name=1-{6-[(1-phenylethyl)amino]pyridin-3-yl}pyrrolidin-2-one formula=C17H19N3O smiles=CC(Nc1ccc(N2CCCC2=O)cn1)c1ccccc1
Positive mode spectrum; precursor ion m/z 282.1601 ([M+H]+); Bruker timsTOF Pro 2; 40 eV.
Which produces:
- HIGH, 30-100%: 105.070 [C8H9+], 178.098 [C9H12N3O+]
- MID, 5-30%: 77.039 [C6H5+], 79.054 [C6H7+], 103.054 [C8H7+], 161.072 [C9H9N2O+]
- LOW, 0-5%: 95.061 [C5H7N2+], 109.040, 122.072 [C6H8N3+], 133.077 [C8H9N2+], 134.084 [C8H10N2+]
